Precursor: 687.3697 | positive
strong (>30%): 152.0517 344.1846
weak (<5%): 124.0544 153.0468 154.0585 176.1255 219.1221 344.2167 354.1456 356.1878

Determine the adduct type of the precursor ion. [2M+H]+. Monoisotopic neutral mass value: 343.1808. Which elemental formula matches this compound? C18H22FN5O. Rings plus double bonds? 10. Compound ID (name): 2-fluoro-N-methyl-4-(4-{1H,4H,5H,6H-pyrrolo[3,4-c]pyrazol-1-yl}piperidine-1-carbonyl)aniline. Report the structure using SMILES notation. CNc1ccc(C(=O)N2CCC(n3ncc4c3CNC4)CC2)cc1F. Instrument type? Bruker timsTOF Pro 2. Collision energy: 40 eV. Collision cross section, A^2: 257.1.
